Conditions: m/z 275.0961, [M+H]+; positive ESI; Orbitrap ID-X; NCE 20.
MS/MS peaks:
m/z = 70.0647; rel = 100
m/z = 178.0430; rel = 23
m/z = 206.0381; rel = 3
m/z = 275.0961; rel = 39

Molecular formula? C13H14N4OS. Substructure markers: 70.0647 = pyrrolinium (proline/pyrrolidine immonium). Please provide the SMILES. c1ccccc1-c1nnsc1NC(=O)C1CCCN1.
